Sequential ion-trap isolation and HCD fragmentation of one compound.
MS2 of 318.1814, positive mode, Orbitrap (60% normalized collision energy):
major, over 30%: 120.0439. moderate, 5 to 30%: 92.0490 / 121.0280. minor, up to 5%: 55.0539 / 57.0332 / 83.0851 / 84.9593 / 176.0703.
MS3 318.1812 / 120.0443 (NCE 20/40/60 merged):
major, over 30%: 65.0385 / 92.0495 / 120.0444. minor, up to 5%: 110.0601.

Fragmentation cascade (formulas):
C17H24N3O3+, minus C10H18N2O2 gives C7H6NO+
1. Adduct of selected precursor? [M+H]+
2. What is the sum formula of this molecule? C17H23N3O3
3. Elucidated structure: CCC(=O)Nc1ccc(C(=O)NNC(=O)C2CCCCC2)cc1
